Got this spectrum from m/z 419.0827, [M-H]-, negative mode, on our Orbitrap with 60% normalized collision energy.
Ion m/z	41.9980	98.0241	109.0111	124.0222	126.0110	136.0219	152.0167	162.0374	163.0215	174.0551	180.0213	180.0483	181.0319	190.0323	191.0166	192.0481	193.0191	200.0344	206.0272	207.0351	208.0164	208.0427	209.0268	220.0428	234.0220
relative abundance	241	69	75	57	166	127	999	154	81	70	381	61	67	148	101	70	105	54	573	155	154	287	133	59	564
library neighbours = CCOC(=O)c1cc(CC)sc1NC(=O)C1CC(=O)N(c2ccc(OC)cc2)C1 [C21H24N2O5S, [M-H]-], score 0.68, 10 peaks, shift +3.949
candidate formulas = C17H21FO9S (+2.2 ppm), C20H21ClN2O4S (-2.6 ppm), C11H23ClFN6O4PS (-2.8 ppm); 138 CHNOPSFCl formulas within 5 ppm
formula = C20H21ClN2O4S
fragments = 234.0220 C11H8NO3S-, 208.0427 C10H10NO2S-, 208.0164 C10H7ClNO2-, 206.0272 C10H8NO2S-, 180.0213 C9H7ClNO-, 152.0167 C7H6NOS-, 126.0110 C6H5ClN-, 41.9980 CNO-
groups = ester; amide; lactam; benzene ring; thiophene; aryl chloride
smiles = CCOC(=O)c1c(NC(=O)C2CC(=O)N(c3ccc(Cl)cc3)C2)sc(C)c1C
